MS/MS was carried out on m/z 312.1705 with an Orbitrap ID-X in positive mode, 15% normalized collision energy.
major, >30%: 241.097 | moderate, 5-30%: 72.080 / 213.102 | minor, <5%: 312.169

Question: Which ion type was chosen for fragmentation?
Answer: [M+H]+
Question: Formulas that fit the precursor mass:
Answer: C18H21N3O2 (-0.5 ppm), C13H24F3N3S (-3.5 ppm), C15H22FN3O3 (-4.2 ppm); 13 CHNOPSFCl formulas within 5 ppm
Question: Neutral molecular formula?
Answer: C18H21N3O2
Question: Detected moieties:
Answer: amide; benzene ring; pyrrolidine
Question: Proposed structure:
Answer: C(C)(C(=O)N1CCCC1)n1nc(-c2ccc(C)cc2)ccc1=O
